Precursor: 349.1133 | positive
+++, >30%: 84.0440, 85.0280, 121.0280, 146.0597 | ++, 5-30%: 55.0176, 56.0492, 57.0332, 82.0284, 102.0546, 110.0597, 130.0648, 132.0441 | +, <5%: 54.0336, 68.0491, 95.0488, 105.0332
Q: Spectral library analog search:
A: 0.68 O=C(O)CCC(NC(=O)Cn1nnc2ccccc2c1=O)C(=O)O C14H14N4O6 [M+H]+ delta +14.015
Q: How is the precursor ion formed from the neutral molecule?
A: [M+H]+
Q: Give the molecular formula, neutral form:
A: C15H16N4O6
Q: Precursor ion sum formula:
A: C15H17N4O6+
Q: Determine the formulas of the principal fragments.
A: 110.0597 C6H8NO+, 102.0546 C4H8NO2+, 85.0280 C4H5O2+, 84.0440 C4H6NO+, 82.0284 C4H4NO+, 57.0332 C3H5O+, 56.0492 C3H6N+, 55.0176 C3H3O+
Q: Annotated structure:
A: O=C(O)CCC(NC(=O)CCn1nnc2ccccc2c1=O)C(=O)O
Q: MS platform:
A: Orbitrap ID-X
Q: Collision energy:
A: 60% (normalized)
